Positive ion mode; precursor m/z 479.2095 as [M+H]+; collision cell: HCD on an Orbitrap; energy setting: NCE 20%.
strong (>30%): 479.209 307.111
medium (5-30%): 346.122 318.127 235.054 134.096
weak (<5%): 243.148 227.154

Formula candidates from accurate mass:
C22H34F3N2O2PS (-1.8 ppm), C19H37Cl2FN2O6 (+2.0 ppm), C14H31FN6O11 (-2.6 ppm), C13H29ClF6N8O2 (+3.4 ppm), C26H30N4O3S (-3.4 ppm); 130 CHNOPSFCl formulas within 5 ppm
Molecular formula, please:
C26H30N4O3S
Composition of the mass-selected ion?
C26H31N4O3S+
Fragmentation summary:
346.122 C17H20N3O3S+, 318.127 C16H20N3O2S+, 307.111 C15H19N2O3S+
SMILES:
Cc1nn(-c2ccccc2)c(C)c1S(=O)(=O)N1CCC(C(=O)N2CCc3ccccc3C2)CC1
What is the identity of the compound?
2-{1-[(3,5-DIMETHYL-1-PHENYL-1H-PYRAZOL-4-YL)SULFONYL]PIPERIDINE-4-CARBONYL}-1,2,3,4-TETRAHYDROISOQUINOLINE
